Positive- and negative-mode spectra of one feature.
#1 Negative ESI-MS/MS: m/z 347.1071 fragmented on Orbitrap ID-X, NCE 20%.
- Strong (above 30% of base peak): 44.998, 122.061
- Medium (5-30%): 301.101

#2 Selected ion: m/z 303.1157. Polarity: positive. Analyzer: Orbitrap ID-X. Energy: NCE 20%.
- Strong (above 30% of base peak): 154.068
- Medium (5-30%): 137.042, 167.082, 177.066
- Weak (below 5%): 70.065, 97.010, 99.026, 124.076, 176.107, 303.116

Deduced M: 302.1089 from 347.1071 as [M+HCOO]-, 302.1084 from 303.1157 as [M+H]+.
Formula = C16H18N2O2S
Fragments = from the [M+H]+ precursor, 177.066 C9H9N2O2+, 167.082 C8H11N2O2+, 154.068 C8H12NS+, 137.042 C8H9S+, 124.076 C7H10NO+
Smiles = COc1cccc(NC(=O)NCC2(c3cccs3)CC2)c1
